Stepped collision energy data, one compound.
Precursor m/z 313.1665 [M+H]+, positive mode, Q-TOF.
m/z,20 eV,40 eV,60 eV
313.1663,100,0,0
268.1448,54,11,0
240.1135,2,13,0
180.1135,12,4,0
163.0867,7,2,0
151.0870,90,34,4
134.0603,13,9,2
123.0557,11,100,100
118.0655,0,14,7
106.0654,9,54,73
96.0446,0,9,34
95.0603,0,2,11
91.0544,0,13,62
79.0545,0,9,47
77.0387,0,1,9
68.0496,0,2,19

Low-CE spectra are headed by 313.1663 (C17H21N4O2+); high-CE spectra are headed by 123.0557 (C6H7N2O+).
Give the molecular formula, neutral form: C17H20N4O2
Give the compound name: 2-{4-ethoxy-5H,6H,7H,8H-pyrido[4,3-d]pyrimidin-6-yl}-2-phenylacetamide
Give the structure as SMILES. CCOc1ncnc2c1CN(C(C(N)=O)c1ccccc1)CC2
